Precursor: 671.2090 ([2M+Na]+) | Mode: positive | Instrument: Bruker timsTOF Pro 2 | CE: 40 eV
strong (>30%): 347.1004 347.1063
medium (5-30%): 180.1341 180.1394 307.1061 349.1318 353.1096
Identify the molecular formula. C18H16N2O4. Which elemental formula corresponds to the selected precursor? C36H32N4NaO8+. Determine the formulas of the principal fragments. 347.1004 C18H16N2NaO4+. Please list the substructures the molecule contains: carboxylic acid; amide; benzene ring; pyridine; furan. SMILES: O=C(O)CCN(Cc1cccnc1)C(=O)c1coc2ccccc12. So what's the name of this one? 3-[1-(1-benzofuran-3-yl)-N-[(pyridin-3-yl)methyl]formamido]propanoic acid.
